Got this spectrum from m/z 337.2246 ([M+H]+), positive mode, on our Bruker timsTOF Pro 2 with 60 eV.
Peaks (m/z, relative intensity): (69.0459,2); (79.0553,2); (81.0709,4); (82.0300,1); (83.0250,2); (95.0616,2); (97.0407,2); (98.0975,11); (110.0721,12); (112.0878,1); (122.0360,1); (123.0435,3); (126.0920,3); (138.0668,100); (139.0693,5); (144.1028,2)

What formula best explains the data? C17H28N4O3
Structural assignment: Cc1cc(NC(=O)N2CC(C(=O)OC(C)(C)C)CCC2C)n(C)n1
Proposed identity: tert-butyl 1-[(1,3-dimethyl-1H-pyrazol-5-yl)carbamoyl]-6-methylpiperidine-3-carboxylate
